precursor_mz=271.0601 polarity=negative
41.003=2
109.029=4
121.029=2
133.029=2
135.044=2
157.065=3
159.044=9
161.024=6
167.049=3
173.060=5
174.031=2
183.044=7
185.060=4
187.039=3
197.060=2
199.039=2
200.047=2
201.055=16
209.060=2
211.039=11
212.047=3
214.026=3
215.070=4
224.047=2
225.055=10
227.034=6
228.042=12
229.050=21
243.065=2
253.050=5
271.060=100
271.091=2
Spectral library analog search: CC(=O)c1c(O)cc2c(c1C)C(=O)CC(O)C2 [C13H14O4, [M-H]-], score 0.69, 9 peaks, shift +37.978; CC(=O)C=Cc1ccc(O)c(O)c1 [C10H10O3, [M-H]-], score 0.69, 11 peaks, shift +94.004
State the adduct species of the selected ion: [M-H]-
If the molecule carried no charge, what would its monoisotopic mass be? 272.0685
Formula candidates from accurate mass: C10H12F4O4 (+0.8 ppm), C10H13ClN4O3 (-0.9 ppm), C7H16N2O7S (-1.6 ppm), C6H11F3N6OS (+2.4 ppm), C15H12O5 (-4.0 ppm); 18 CHNOPSFCl formulas within 5 ppm
What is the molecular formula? C15H12O5
Library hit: Protosappanin A
Can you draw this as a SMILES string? O=C1COc2cc(O)ccc2-c2cc(O)c(O)cc2C1
It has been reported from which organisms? Biancaea sappan, Biancaea decapetala
MS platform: Orbitrap ID-X
Energy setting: stepped or merged NCE 20/45/60
